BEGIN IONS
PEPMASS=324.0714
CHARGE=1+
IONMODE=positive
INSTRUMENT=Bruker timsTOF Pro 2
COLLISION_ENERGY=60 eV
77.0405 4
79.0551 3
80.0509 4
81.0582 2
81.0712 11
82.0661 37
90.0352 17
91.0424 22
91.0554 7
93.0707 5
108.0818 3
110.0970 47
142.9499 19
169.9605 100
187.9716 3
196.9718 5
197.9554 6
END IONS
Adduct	[M+H]+
Formula	C14H18BrN3O
Smiles	C1CCC2(NC(=O)c3nc(C)ccc3Br)CCNC12
